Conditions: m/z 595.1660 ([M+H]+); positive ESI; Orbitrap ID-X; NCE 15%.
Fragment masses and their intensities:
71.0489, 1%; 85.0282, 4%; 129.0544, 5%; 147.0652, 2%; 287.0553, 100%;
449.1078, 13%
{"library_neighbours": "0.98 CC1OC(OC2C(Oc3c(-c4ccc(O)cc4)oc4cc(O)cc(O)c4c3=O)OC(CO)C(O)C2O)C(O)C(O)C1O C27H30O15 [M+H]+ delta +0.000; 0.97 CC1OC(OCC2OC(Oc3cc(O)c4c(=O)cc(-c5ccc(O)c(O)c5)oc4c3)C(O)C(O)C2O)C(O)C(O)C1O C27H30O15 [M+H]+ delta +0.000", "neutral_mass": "594.1585", "formula": "C27H30O15", "precursor_ion": "C27H31O15+", "fragments": "449.1078 C21H21O11+; 287.0553 C15H11O6+; 129.0544 C6H9O3+", "class": "Flavonoids / Flavonoid glycosides", "np_class": "Shikimates and Phenylpropanoids; Flavonoids", "smiles": "c1cc(-c2oc3cc(O)cc(O)c3c(=O)c2OC2OC(COC3OC(C)C(O)C(O)C3O)C(O)C(O)C2O)ccc1O"}
